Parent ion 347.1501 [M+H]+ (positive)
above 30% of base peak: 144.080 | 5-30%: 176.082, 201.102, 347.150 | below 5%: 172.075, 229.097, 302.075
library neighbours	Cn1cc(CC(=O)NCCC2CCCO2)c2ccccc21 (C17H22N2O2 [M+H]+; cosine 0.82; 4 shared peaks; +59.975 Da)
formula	C20H18N4O2
fragments	201.102 C12H13N2O+, 176.082 C9H10N3O+, 144.080 C10H10N+
smiles	Cn1cc(CC(=O)NCc2nc(-c3ccccc3)no2)c2ccccc21
instrument	Orbitrap ID-X
collision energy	NCE 15%
